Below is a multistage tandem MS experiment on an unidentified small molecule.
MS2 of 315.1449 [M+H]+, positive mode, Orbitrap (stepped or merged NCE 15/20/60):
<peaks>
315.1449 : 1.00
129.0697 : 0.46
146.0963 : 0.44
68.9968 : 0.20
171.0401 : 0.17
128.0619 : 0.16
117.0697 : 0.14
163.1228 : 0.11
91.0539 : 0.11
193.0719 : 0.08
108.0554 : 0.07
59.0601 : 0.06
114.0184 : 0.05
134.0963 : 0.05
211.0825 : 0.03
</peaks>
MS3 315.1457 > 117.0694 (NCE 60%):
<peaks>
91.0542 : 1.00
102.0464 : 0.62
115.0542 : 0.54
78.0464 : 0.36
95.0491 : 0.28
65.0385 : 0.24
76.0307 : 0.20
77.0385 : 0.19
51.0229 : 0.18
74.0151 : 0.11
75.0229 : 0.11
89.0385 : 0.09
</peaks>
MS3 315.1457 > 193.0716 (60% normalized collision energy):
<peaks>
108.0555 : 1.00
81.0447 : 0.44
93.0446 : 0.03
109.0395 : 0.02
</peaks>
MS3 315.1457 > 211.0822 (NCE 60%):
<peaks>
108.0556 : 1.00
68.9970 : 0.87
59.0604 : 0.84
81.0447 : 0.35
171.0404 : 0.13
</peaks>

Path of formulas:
C16H19N4O3+ -(C7H10N4O3)-> C9H9+
C16H19N4O3+ -(C8H10O)-> C8H9N4O2+
C16H19N4O3+ -(C8H8)-> C8H11N4O3+
{"formula": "C16H18N4O3", "smiles": "Cn1c(=O)[nH]cc(C(=O)N2CC(N)C(c3ccccc3)C2)c1=O"}
